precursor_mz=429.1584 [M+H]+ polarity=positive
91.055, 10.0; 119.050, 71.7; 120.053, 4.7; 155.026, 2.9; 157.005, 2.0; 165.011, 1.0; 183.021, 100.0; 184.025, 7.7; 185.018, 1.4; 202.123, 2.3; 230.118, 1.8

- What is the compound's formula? C23H25ClN2O4
- Structure, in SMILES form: Cc1ccc(C(=O)N2CCCC(C(=O)NCc3cc(Cl)c4c(c3)OCCO4)C2)cc1
- Instrument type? Bruker timsTOF Pro 2
- CE: 40 eV
- CCS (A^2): 204.0
